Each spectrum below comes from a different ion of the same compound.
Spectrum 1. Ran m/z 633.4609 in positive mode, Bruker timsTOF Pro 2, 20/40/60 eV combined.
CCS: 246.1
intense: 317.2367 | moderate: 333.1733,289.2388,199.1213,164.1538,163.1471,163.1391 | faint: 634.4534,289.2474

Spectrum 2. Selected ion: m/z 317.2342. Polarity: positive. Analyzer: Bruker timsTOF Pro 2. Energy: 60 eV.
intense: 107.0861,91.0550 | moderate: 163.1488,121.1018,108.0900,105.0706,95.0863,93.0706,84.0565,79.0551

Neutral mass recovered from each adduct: 316.2268 from 633.4609 as [2M+H]+; 316.2269 from 317.2342 as [M+H]+.
1. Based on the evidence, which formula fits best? C18H28N4O
2. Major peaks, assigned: from the [M+H]+ precursor, 163.1488 C12H19+, 121.1018 C9H13+, 107.0861 C8H11+, 84.0565 C3H6N3+
3. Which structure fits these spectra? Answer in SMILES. CN(Cc1nncn1C)C(=O)C12CC3CC(C)(CC(C)(C3)C1)C2
